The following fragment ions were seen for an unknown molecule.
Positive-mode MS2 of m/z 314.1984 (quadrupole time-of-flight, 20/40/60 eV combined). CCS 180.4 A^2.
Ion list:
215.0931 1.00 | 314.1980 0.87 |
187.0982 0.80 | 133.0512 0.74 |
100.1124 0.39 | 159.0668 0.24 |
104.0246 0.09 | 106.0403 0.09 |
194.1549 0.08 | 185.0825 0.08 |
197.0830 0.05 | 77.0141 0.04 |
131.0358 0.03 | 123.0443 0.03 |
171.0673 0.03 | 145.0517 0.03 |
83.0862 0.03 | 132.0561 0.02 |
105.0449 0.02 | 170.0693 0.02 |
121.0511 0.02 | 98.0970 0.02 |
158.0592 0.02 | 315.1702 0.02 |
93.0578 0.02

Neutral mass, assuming [M+H]+: 314.1984 - 1.0073 = 313.1911 Da.
Within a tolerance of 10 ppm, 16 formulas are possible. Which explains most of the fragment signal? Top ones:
C9H25ClFN9 +1.8 ppm, 36%
C15H28N3O2P -2.5 ppm, 17%
C17H23N5O +2.8 ppm, 93%
C13H28FNO6 +3.4 ppm, 38%
C17H31NS2 +4.3 ppm, 37%
Only C17H23N5O explains m/z 105.0449, assigning it to C6H5N2+; C13H28FNO6 does not.
Final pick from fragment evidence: C17H23N5O, at +2.8 ppm, RDBE 9.
My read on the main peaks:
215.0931 C11H11N4O+, loss of C6H13N
187.0982 C10H11N4+, loss of C7H13NO
159.0668 C8H7N4+, loss of C9H17NO
133.0512 C6H5N4+, loss of C11H19NO
100.1124 C6H14N+, loss of C11H10N4O
The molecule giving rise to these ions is CC1CCCN(C(=O)C2CCN(c3cnc(C#N)cn3)CC2)C1 (C17H23N5O).
